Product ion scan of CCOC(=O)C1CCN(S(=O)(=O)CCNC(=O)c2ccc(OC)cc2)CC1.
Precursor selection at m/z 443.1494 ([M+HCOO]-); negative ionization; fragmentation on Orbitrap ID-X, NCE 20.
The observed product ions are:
44.998;1000 "CHO2-" | 150.055;164 "C8H8NO2-" | 156.102;54 "C8H14NO2-" | 220.064;765 "C8H14NO4S-" | 240.033;28 "C10H10NO4S-" | 397.143;493 "C18H25N2O6S-"
